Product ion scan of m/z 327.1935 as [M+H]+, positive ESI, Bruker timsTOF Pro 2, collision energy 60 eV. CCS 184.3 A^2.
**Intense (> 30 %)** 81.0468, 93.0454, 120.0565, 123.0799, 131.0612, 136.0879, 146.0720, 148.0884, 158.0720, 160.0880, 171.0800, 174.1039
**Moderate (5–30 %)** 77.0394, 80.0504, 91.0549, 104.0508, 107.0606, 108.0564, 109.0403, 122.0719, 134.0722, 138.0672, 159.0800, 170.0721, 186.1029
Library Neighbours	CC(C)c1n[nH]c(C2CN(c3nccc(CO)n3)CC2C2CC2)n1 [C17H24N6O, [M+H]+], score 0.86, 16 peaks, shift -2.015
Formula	C17H22N6O
Smiles	OCc1ccnc(N2CC(c3nc(C4CC4)n[nH]3)C(C3CC3)C2)n1
Name	{2-[(3R,4R)-3-cyclopropyl-4-(3-cyclopropyl-1H-1,2,4-triazol-5-yl)pyrrolidin-1-yl]pyrimidin-4-yl}methanol
